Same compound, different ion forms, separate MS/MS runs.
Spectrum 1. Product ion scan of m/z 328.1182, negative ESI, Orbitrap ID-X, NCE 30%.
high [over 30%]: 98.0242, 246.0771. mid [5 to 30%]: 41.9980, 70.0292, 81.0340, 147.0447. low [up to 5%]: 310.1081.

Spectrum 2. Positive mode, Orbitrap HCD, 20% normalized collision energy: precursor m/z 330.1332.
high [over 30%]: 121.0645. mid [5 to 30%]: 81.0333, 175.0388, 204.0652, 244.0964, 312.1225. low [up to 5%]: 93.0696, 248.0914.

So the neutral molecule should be 329.1255 from 328.1182 as [M-H]-; 329.1259 from 330.1332 as [M+H]+.
Formula: C18H19NO5
Fragments: from the [M+H]+ precursor, 312.1225 C18H18NO4+, 204.0652 C11H10NO3+, 175.0388 C10H7O3+, 121.0645 C8H9O+, 81.0333 C5H5O+
Smiles: COc1cccc2cc(C(=O)NCC(C)(O)Cc3ccco3)oc12
